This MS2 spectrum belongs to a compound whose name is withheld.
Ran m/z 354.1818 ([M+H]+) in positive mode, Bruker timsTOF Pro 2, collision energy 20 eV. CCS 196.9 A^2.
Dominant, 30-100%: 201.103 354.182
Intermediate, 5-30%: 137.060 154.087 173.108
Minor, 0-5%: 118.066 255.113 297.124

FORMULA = C20H23N3O3
GROUPS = amide; lactam; pyridine; furan
SMILES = CCc1oc(C(=O)NC2CC(=O)N(C3CC3)C2c2cccnc2)cc1C
